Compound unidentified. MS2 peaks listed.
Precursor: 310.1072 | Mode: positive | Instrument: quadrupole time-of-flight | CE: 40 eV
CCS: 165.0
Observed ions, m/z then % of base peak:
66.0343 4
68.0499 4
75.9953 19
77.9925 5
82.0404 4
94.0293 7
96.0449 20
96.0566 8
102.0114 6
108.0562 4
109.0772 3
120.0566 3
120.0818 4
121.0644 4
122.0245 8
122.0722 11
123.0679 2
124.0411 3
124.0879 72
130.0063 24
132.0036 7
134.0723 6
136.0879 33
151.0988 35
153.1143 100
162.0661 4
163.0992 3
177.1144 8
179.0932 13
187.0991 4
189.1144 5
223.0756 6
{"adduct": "[M+H]+", "precursor_ion": "C13H17ClN5O2+", "fragments": "153.1143 C7H13N4+; 130.0063 C5H5ClNO+; 124.0879 C6H10N3+", "formula": "C13H16ClN5O2", "rdbe": "8", "smiles": "Cc1noc(Cl)c1CC(=O)N1CCCC(c2nnc[nH]2)C1"}
